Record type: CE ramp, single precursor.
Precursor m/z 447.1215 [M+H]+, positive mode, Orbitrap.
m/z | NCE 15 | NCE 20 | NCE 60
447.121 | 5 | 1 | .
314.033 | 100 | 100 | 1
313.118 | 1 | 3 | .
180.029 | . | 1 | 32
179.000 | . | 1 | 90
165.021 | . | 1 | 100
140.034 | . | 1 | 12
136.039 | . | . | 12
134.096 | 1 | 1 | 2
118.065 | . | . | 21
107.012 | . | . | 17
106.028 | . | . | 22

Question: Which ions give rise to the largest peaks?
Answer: 314.033 C15H9ClN3O3+; 179.000 C8H4ClN2O+; 136.039 C7H6NO2+; 118.065 C8H8N+; 106.028 C6H4NO+
Question: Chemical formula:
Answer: C24H19ClN4O3
Question: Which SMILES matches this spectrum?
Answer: O=C(Cn1cccc(-c2nc(-c3ccc(Cl)cc3)no2)c1=O)N1CCCc2ccccc21
